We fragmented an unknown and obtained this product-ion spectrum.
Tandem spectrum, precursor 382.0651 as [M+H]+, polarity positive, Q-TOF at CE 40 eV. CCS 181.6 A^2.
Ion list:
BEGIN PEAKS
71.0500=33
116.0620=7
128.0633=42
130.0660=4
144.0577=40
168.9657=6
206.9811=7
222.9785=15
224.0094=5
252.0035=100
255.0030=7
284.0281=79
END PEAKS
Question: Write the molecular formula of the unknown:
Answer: C17H20BrNO4
Question: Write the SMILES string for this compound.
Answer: COC(=O)C1CN(C(=O)C2CCCO2)CC1c1ccc(Br)cc1
